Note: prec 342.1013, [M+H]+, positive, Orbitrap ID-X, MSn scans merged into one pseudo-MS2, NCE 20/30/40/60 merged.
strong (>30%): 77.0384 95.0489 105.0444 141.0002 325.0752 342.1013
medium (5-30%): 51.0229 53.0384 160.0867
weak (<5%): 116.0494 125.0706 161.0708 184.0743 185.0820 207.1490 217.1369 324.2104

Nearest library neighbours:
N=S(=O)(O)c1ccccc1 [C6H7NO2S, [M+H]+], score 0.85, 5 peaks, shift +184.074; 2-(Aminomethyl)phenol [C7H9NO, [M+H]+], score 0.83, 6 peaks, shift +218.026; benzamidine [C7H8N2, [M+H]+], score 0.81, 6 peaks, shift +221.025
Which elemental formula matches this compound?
C16H15N5O2S
MS2 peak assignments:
325.0752 C16H13N4O2S+, 184.0743 C10H8N4+, 160.0867 C9H10N3+, 141.0002 C6H5O2S+, 77.0384 C6H5+
Which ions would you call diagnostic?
77.0384 = phenyl
Total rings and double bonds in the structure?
12
Which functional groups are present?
sulfonamide; guanidine; benzene ring; pyrimidine
Propose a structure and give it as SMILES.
Cc1nc(NC(N)=NS(=O)(=O)c2ccccc2)nc2ccccc12
